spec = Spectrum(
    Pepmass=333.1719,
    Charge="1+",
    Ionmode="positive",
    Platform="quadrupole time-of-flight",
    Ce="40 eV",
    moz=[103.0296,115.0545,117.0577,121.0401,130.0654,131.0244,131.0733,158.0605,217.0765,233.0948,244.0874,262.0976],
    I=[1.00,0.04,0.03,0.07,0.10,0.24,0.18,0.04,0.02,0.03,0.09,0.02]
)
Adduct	[M+H]+
Formula	C20H20N4O
Smiles	N#Cc1ccc(C(=O)N2CCc3c(CN4CCCC4)cccc32)nc1
Name	6-{4-[(pyrrolidin-1-yl)methyl]-2,3-dihydro-1H-indole-1-carbonyl}pyridine-3-carbonitrile
